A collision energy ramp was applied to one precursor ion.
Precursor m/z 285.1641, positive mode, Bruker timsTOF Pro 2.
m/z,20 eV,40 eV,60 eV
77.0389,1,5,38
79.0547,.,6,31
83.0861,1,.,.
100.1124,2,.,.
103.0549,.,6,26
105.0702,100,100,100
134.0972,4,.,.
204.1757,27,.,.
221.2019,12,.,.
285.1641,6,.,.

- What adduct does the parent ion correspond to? [M+H]+
- What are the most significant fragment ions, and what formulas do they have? 105.0702 C8H9+, 103.0549 C8H7+, 79.0547 C6H7+, 77.0389 C6H5+
- Give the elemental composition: C14H24N2O2S
- Any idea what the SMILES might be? C(C)(C)CC(CN)NS(=O)(=O)Cc1ccccc1C
